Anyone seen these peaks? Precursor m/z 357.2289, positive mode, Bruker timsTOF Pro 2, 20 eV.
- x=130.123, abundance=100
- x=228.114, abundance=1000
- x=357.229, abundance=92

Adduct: [M+H]+
Formula: C20H28N4O2
Fragments: 228.114 C13H14N3O+; 130.123 C7H16NO+
Rdbe: 9
Smiles: COC1CCCN(C(=O)NCCc2nccn2Cc2ccccc2)CC1
